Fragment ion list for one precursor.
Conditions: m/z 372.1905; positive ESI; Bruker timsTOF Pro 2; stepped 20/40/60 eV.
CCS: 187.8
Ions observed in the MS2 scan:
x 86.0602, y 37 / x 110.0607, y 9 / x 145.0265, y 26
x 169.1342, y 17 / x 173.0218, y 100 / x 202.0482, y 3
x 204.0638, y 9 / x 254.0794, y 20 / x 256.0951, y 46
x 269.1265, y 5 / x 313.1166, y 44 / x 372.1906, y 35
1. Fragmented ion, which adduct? [M+H]+
2. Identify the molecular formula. C18H24F3N3O2
3. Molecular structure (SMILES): c1cc(C(=O)N(C)C2CCN(C(=O)N(C)CC)CC2)ccc1C(F)(F)F
4. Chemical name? N-ethyl-N-methyl-4-[N-methyl-4-(trifluoromethyl)benzamido]piperidine-1-carboxamide
